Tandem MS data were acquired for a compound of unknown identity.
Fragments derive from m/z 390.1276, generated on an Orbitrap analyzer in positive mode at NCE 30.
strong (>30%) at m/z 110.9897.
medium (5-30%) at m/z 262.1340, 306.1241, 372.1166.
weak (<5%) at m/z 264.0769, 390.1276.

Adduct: [M+H]+
Precursor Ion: C22H20N3O2S+
Neutral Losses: H2O (water) to 372.1166
Formula: C22H19N3O2S
Rdbe: 15
Groups: amide; benzene ring; thiophene
Smiles: CC(C)c1ccc(NC(=O)c2cccs2)c(-c2nc3ccccc3[nH]c2=O)c1
